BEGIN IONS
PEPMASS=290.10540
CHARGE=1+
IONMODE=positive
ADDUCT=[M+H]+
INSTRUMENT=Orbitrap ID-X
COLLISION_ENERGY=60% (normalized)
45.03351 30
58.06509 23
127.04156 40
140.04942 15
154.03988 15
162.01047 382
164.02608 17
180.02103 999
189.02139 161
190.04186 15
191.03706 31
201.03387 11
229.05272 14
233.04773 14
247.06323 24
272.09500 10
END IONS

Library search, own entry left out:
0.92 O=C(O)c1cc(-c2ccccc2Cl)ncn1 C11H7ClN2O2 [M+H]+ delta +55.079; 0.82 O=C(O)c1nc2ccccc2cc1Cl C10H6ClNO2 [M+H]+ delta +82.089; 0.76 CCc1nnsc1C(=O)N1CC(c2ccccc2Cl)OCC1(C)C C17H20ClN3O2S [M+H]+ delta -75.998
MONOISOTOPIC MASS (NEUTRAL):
289.0982
Formula:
C15H16ClN3O
What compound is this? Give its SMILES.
CN1CCN(C(=O)c2cc(Cl)c3ccccc3n2)CC1
